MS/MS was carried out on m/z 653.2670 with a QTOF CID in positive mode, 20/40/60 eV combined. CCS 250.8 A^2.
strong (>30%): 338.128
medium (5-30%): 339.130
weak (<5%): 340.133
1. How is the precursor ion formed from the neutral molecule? [2M+Na]+
2. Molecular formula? C17H18FN3O2
3. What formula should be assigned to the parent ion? C34H36F2N6NaO4+
4. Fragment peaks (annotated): 338.128 C17H18FN3NaO2+
